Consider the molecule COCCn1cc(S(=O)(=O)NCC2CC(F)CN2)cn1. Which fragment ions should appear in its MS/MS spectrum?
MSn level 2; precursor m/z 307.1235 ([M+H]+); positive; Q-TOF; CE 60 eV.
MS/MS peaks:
82.066(100) = C5H8N+;
102.072(83) = C5H9FN+;
88.056(75) = C4H7FN+;
68.050(45) = C4H6N+;
80.050(44);
95.061(26) = C5H7N2+;
130.991(20) = C3H3N2O2S+;
67.042(13) = C4H5N+;
109.040(9) = C5H5N2O+;
81.045(6) = C4H5N2+;
114.997(4) = C3H3N2OS+;
83.025(4);
189.034(4) = C6H9N2O3S+;
100.057(3) = C5H7FN+;
127.088(3) = C6H11N2O+;
65.038(3) = C5H5+;
69.046(2) = C3H5N2+
Collision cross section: 173.0
